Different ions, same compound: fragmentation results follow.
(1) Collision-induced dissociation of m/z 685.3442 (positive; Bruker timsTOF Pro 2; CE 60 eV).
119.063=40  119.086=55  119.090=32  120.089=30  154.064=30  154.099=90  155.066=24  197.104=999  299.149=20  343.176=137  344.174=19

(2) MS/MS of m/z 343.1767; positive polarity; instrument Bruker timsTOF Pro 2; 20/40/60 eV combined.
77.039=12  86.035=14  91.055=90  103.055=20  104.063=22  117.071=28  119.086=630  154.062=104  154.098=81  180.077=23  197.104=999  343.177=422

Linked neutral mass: 342.1685 from 685.3442 as [2M+H]+; 342.1694 from 343.1767 as [M+H]+
Question: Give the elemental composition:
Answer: C18H22N4O3
Question: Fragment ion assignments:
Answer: from the [M+H]+ precursor, 197.104 C8H13N4O2+; 154.098 C7H12N3O+; 154.062 C6H8N3O2+; 119.086 C9H11+; 91.055 C7H7+
Question: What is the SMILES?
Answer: C12COCC1(c1nnc(N)o1)CN(C(=O)Cc1cc(C)ccc1C)C2
